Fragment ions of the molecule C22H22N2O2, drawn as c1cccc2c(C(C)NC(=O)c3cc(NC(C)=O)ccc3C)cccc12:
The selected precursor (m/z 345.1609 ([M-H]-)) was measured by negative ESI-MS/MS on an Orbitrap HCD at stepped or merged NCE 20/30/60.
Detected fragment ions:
> 30 %: 148.076 [C9H10NO-]	345.159 [C22H21N2O2-] | 5–30 %: 106.066 [C7H8N-]	303.149 [C20H19N2O-] | ≤ 5 %: 41.998 [CNO-]	196.076 [C13H10NO-]	330.137 [C21H18N2O2-]
